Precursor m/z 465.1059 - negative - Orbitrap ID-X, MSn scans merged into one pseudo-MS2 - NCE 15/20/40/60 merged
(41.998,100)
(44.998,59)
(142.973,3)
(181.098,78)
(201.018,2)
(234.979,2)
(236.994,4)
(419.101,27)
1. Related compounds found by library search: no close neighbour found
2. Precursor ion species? [M+HCOO]-
3. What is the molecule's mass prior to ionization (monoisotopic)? 420.1075
4. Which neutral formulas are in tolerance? C21H22ClFN2O2S (+0.6 ppm), C16H18Cl2N10 (-3.8 ppm), C13H19F2N8O2PS (+4.7 ppm), C20H20O10 (+4.9 ppm); 124 CHNOPSFCl formulas within 5 ppm
5. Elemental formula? C21H22ClFN2O2S
6. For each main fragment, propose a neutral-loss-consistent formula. 419.101 C21H21ClFN2O2S-; 236.994 C12H7ClFS-; 181.098 C9H13N2O2-; 41.998 CNO-
7. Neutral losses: CH2O2 (formic acid from the adduct) to 419.101
8. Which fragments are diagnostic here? 41.998 = cyanate
9. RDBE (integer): 11
10. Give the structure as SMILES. CC(=O)NC1CCC(NC(=O)c2c(F)cccc2Sc2ccc(Cl)cc2)CC1
